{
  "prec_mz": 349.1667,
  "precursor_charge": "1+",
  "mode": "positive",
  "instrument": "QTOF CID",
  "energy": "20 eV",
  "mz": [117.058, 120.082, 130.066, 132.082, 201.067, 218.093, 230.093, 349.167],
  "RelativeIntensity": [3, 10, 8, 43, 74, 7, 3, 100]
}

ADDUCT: [M+H]+
NEUTRAL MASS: 348.1586
FORMULA: C20H20N4O2
FRAGMENTS: 218.093 C11H12N3O2+; 201.067 C11H9N2O2+; 132.082 C9H10N+; 130.066 C9H8N+; 120.082 C8H10N+
SMILES: COc1ccc(-n2ccc(C(=O)NCC3CC3c3cccnc3)n2)cc1
